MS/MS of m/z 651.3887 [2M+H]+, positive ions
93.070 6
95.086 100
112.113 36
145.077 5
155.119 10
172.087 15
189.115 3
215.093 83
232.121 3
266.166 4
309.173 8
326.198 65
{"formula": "C18H23N5O", "precursor_ion": "C36H47N10O2+", "fragments": "326.198 C18H24N5O+, 215.093 C11H11N4O+, 95.086 C7H11+", "groups": "urea, benzene ring", "smiles": "CC(NC(=O)NC(C1CC1)C1CC1)c1cccc(-n2cncn2)c1", "instrument": "Bruker timsTOF Pro 2", "collision_energy": "60 eV", "ccs": "251.9"}
